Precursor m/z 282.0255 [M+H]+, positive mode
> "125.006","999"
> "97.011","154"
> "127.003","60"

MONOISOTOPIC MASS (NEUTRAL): 281.0180
Molecular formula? C12H11NO3S2
2D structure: COC(=O)c1csc(NC(=O)c2cscc2C)c1
Record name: methyl 5-(4-methylthiophene-3-amido)thiophene-3-carboxylate
MS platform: Bruker timsTOF Pro 2
Energy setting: stepped 20/40/60 eV
CCS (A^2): 163.8
